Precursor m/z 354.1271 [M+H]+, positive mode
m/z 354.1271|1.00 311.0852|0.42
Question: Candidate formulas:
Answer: C19H19N3O2S (+0.1 ppm), C10H21FN7O2PS (-0.2 ppm), C14H19F4N3OS (+3.8 ppm), C10H20ClN7O5 (-4.6 ppm); 42 CHNOPSFCl formulas within 5 ppm
Question: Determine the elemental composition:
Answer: C19H19N3O2S
Question: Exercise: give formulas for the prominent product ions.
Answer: 311.0852 C17H15N2O2S+
Question: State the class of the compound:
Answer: Organoheterocyclic compounds > Diazinanes > Piperazines
Question: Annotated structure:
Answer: S(=O)(=O)(c1ccccc1)c1cnc2c(N3CCNCC3)cccc2c1
Question: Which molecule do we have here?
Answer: Intepirdine
Question: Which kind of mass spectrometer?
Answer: Orbitrap ID-X
Question: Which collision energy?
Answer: NCE 20%
